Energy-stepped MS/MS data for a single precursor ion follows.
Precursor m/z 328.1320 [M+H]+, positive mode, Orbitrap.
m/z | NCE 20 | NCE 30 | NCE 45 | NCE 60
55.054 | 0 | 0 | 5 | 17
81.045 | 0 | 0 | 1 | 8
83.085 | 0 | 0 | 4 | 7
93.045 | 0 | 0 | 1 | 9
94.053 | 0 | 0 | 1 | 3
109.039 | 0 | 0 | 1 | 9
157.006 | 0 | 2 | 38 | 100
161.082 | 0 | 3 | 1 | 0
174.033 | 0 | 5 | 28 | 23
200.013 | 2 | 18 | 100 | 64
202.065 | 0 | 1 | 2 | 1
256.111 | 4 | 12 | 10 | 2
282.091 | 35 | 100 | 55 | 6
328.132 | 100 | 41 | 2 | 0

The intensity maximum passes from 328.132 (C14H22N3O4S+) at low energy to 157.006 (C5H5N2O2S+) at high energy.
Q: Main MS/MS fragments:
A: 282.091 C12H16N3O3S+; 256.111 C11H18N3O2S+; 200.013 C6H6N3O3S+; 174.033 C5H8N3O2S+; 157.006 C5H5N2O2S+; 55.054 C4H7+
Q: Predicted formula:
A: C14H21N3O4S
Q: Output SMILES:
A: CCOC(=O)NS(=O)(=O)c1cnccc1NC1CCCCC1
Q: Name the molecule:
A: ethyl [4-(cyclohexylamino)-3-pyridinyl]sulfonylcarbamate
